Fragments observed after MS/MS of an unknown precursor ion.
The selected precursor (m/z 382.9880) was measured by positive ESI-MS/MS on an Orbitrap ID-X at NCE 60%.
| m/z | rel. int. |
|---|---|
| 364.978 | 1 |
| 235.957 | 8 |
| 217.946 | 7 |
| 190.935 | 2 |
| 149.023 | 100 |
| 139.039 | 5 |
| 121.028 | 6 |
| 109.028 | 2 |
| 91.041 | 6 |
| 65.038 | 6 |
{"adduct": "[M+H]+", "formula": "C14H11IN2O3", "smiles": "Cc1nc(NC(=O)c2ccc3c(c2)OCO3)ccc1I"}
